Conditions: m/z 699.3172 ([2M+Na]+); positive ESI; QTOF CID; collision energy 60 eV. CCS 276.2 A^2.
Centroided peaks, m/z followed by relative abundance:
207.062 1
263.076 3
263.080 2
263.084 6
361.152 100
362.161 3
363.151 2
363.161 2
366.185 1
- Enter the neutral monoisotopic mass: 338.1630
- From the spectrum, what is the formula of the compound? C20H22N2O3
- Which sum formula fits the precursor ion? C40H44N4NaO6+
- Label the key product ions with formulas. 361.152 C20H22N2NaO3+
- Predicted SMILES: CC1(C2CC2)COCCN1C(=O)c1cc(Oc2ccccc2)ccn1
